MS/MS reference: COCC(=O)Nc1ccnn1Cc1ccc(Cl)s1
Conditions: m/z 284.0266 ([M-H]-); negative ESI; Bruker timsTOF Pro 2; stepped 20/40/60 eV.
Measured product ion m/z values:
248.0494 100 (C11H10N3O2S-); 129.0008 72; 176.0282 65 (C8H6N3S-); 216.0233 27 (C10H6N3OS-); 154.0624 24 (C6H8N3O2-); 139.0390 13 (C5H5N3O2-); 284.0255 13 (C11H11ClN3O2S-); 108.0204 10 (C4H2N3O-); 174.0125 7 (C8H4N3S-); 110.9909 6; 82.0399 6 (C3H4N3-); 233.0256 5 (C10H7N3O2S-); 80.9796 3 (C4HS-); 92.9796 3 (C5HS-); 203.0155 2
CCS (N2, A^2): 173.1
